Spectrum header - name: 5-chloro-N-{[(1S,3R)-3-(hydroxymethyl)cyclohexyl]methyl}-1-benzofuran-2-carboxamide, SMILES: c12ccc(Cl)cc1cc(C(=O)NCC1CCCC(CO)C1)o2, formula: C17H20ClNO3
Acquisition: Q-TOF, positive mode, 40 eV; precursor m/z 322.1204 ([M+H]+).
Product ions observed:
<5%	125.016,153.011,81.071
5-30%	109.102,196.017,123.001
>30%	178.990
CCS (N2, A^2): 177.7
